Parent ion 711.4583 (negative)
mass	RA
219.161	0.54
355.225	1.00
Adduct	[2M-H]-
Formula	C19H28N6O
Smiles	Cc1c(CC(=O)N2CC(c3nc(C(C)C)n[nH]3)C(C3CC3)C2)cnn1C
Instrument	Bruker timsTOF Pro 2
Collision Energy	stepped 20/40/60 eV
Ccs	265.6
